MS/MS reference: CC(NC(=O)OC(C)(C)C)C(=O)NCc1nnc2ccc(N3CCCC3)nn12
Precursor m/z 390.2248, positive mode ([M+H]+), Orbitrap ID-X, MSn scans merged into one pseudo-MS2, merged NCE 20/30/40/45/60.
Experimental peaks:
70.0650	14%
95.0603	9%
105.0446	9%
108.0807	9%
133.0759	15%
185.0709	7%
190.1087	22%
202.1087	100%
219.1353	51%
290.1726	40%
334.1625	56%
390.2254	7%
